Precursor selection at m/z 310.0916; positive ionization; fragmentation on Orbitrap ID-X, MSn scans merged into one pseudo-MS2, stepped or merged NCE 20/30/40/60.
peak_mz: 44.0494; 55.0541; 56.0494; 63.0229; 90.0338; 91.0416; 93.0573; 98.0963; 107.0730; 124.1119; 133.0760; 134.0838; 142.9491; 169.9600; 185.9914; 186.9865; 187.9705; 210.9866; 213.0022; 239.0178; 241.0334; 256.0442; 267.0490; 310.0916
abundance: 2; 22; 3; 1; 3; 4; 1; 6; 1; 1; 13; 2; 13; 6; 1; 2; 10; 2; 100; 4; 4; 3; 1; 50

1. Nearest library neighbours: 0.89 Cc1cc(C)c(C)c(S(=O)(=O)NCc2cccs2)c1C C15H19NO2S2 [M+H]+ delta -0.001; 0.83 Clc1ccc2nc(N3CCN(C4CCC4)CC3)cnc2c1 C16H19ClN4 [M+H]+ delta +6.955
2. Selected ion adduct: [M+H]+
3. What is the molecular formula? C14H20BrN3
4. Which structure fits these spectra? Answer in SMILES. Cc1nc(N2CCN(CC3CC3)CC2)ccc1Br
